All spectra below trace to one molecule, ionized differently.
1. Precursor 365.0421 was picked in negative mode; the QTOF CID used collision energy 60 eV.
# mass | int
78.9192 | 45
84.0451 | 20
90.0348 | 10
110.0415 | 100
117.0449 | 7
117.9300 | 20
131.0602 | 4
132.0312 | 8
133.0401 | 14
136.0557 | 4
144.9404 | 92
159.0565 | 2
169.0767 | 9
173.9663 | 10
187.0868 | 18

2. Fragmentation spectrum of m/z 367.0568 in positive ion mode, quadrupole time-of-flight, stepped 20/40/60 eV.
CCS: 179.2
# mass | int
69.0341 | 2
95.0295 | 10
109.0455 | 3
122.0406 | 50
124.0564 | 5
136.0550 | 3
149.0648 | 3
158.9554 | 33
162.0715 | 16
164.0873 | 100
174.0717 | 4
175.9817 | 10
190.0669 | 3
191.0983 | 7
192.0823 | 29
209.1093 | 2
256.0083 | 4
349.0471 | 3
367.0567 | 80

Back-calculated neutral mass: 366.0494 from 365.0421 as [M-H]-, 366.0495 from 367.0568 as [M+H]+.
formula	C15H16BrFN4O
fragments	from the [M-H]- precursor, 187.0868 C11H11N2O-, 144.9404 C3H2BrN2-, 110.0415 C6H5FN-, 84.0451 C4H6NO-, 78.9192 Br-
smiles	O=C(NCc1[nH]ncc1Br)C1CCN(c2ccccc2F)C1
name	N-[(4-bromo-1H-pyrazol-5-yl)methyl]-1-(2-fluorophenyl)pyrrolidine-3-carboxamide
